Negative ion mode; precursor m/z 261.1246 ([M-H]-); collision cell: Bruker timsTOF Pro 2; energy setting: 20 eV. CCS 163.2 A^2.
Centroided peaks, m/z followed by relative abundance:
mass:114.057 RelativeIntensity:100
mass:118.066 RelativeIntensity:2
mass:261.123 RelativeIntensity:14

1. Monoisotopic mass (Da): 262.1317
2. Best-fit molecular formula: C14H18N2O3
3. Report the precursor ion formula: C14H17N2O3-
4. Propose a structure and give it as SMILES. CC(CC(=O)N1CCCC1C(=O)O)c1ccncc1
5. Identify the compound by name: (2R)-1-[3-(pyridin-4-yl)butanoyl]pyrrolidine-2-carboxylic acid
